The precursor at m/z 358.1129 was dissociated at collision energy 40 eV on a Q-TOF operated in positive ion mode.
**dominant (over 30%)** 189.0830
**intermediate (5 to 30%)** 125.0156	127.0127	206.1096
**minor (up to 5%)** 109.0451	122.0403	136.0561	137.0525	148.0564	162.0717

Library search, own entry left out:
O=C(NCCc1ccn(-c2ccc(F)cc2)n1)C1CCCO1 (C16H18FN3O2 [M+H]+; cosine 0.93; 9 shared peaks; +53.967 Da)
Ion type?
[M+H]+
Neutral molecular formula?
C19H17ClFN3O
Present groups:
amide, benzene ring, pyrazole, aryl fluoride, aryl chloride
Please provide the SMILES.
O=C(Cc1ccc(Cl)cc1)NCCc1ccn(-c2ccc(F)cc2)n1
